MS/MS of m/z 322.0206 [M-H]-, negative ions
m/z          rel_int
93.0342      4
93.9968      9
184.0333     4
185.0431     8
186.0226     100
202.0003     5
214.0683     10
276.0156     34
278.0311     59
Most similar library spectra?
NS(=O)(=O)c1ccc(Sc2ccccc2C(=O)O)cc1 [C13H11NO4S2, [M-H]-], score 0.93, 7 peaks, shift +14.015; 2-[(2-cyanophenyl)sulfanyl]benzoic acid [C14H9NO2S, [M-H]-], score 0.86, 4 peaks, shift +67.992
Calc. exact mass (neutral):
323.0286
Which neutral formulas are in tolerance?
C14H13NO4S2 (-2.2 ppm), C7H15Cl2N3O7 (-2.6 ppm), C9H9Cl2F2N7 (+4.4 ppm), C16H15Cl2NS (-7.3 ppm); 83 CHNOPSFCl formulas within 10 ppm
Formula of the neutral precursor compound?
C14H13NO4S2
Which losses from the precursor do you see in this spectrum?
CO2 (carbon dioxide) to 278.0311, CH2O2 (formic acid (or H2O + CO)) to 276.0156
What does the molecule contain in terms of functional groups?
carboxylic acid, sulfonamide, benzene ring
What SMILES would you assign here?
CNS(=O)(=O)c1ccc(Sc2ccccc2C(=O)O)cc1
Structure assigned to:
2-{[4-(methylsulfamoyl)phenyl]sulfanyl}benzoic acid
Instrument:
Bruker timsTOF Pro 2
Which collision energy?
20 eV
Collision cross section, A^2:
172.7
